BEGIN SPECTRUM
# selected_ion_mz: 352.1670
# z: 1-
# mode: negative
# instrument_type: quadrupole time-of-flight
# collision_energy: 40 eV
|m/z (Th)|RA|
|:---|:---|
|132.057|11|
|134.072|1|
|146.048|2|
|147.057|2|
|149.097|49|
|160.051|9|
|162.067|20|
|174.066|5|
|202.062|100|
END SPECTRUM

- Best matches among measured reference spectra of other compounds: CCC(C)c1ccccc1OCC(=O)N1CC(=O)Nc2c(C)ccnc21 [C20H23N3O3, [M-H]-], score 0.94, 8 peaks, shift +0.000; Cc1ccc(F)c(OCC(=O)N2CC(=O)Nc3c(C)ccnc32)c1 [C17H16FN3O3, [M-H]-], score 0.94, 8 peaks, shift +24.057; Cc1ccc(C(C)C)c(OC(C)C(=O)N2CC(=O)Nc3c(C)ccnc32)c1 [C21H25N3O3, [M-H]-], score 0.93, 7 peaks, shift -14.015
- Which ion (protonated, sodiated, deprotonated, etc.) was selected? [M-H]-
- Formulas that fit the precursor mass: C20H23N3O3 (+0.9 ppm), C15H32ClN3S2 (+4.7 ppm), C18H22F3N3O (+7.9 ppm); 47 CHNOPSFCl formulas within 10 ppm
- Write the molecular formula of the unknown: C20H23N3O3
- Fragmentation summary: 202.062 C10H8N3O2-, 162.067 C8H8N3O-, 160.051 C8H6N3O-, 149.097 C10H13O-, 132.057 C7H6N3-
- What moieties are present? amide, lactam, benzene ring, pyridine
- Which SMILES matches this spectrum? Cc1ccnc2c1NC(=O)CN2C(=O)COc1ccccc1C(C)(C)C
- Name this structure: 4-[2-(2-tert-butylphenoxy)acetyl]-8-methyl-1H,2H,3H,4H-pyrido[2,3-b]pyrazin-2-one
